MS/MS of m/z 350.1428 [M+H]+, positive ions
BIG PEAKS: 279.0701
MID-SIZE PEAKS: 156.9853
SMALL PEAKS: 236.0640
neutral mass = 349.1357
candidate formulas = C18H21ClFN3O (-0.6 ppm), C10H25ClFN5O3S (+1.3 ppm), C16H20FN5OS (-5.0 ppm); 28 CHNOPSFCl formulas within 5 ppm
formula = C18H21ClFN3O
smiles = Cn1cccc1C(CNC(=O)c1ccc(F)cc1Cl)N1CCCC1
instrument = Orbitrap ID-X
collision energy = NCE 20
